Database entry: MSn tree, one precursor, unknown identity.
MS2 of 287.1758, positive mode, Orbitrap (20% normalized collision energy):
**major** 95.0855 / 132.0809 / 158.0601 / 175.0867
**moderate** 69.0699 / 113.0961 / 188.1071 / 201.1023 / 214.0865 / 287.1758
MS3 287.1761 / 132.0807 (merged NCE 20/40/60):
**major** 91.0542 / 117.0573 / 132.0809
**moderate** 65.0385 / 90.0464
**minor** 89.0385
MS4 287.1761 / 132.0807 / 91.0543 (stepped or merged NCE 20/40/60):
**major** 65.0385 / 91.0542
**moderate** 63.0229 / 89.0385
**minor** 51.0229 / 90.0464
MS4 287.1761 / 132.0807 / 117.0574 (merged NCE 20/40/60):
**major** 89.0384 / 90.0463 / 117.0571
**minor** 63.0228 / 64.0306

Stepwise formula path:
C17H23N2O2+, minus C8H13NO2 gives C9H10N+, minus C2H3N gives C7H7+
C17H23N2O2+, minus C8H13NO2 gives C9H10N+, minus CH3 gives C8H7N+
Which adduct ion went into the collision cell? [M+H]+
Empirical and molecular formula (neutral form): C17H22N2O2
Proposed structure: c1cccc2cc(C(=O)NC3CCOC(C)(C)C3)n(C)c12
